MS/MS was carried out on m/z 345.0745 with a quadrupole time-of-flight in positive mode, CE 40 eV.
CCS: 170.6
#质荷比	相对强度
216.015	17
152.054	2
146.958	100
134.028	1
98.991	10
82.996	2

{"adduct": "[M+H]+", "neutral_mass": "344.0665", "precursor_ion": "C14H18FN2O3S2+", "fragments": "216.015 C8H10NO2S2+", "formula": "C14H17FN2O3S2", "rdbe": "7", "groups": "amide; sulfonamide; pyrrolidine; thiophene", "smiles": "O=C(C1CCCN1S(=O)(=O)c1cccs1)N1CCC=C(F)C1", "name": "5-fluoro-1-[1-(thiophene-2-sulfonyl)pyrrolidine-2-carbonyl]-1,2,3,6-tetrahydropyridine"}
